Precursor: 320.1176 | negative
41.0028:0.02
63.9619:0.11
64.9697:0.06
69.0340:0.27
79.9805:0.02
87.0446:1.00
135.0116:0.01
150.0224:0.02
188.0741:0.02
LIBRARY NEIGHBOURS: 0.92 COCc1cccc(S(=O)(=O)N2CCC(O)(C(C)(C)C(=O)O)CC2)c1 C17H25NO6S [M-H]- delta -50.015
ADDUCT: [M-H]-
NEUTRAL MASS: 321.1246
FORMULA: C13H23NO6S
FRAGMENTS: 87.0446 C4H7O2-, 69.0340 C4H5O-, 64.9697 HO2S-, 63.9619 O2S-
SMILES: CC(C)(C(=O)O)C1(O)CCN(S(=O)(=O)C2CCOC2)CC1
INSTRUMENT: Orbitrap ID-X
COLLISION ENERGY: 60% (normalized)
